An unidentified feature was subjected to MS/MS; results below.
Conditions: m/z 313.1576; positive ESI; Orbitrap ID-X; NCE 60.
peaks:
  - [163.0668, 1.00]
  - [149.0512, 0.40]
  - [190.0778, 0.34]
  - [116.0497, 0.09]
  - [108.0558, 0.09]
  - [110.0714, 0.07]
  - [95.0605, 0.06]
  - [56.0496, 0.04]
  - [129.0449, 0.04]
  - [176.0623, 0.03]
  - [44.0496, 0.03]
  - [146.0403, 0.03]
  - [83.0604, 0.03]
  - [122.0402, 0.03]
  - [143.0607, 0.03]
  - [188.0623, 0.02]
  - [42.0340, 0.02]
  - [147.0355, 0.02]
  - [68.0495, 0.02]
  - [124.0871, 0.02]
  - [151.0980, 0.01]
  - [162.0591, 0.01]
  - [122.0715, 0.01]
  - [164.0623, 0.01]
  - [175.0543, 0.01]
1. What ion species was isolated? [M+H]+
2. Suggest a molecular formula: C16H17FN6
3. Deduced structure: Cn1cc(N2CCN(c3ncnc4c(F)cccc34)CC2)cn1
